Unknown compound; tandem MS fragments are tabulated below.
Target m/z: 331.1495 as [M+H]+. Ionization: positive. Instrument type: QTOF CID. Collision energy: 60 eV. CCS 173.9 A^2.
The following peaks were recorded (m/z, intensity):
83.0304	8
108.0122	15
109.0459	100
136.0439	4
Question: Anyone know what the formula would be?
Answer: C15H23FN2O3S
Question: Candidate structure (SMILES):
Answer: CC(C)N(CCCNC(=O)Cc1ccc(F)cc1)S(C)(=O)=O
Question: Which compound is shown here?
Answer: 2-(4-fluorophenyl)-N-{3-[N-(propan-2-yl)methanesulfonamido]propyl}acetamide
